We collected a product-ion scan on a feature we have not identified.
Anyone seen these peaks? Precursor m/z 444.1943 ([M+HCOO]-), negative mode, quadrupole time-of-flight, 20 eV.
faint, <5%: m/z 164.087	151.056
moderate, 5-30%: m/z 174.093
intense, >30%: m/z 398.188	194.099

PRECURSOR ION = C23H27FN3O5-
FORMULA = C22H26FN3O3
SMILES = Cc1cc(C2CN(C(=O)NCc3ccc(OCC4CC4)nc3)CCO2)ccc1F
NAME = N-{[6-(cyclopropylmethoxy)pyridin-3-yl]methyl}-2-(4-fluoro-3-methylphenyl)morpholine-4-carboxamide
